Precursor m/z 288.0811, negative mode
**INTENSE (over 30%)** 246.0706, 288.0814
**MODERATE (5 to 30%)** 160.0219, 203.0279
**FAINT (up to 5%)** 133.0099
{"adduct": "[M-H]-", "formula": "C14H15N3O2S", "fragments": "246.0706 C12H12N3OS-, 203.0279 C10H7N2OS-, 160.0219 C9H6NS-", "groups": "amide, benzene ring, thiazole", "smiles": "CC(=O)NCCNC(=O)c1ccc(-c2cscn2)cc1", "instrument": "Bruker timsTOF Pro 2", "collision_energy": "stepped 20/40/60 eV", "ccs": "174.0"}
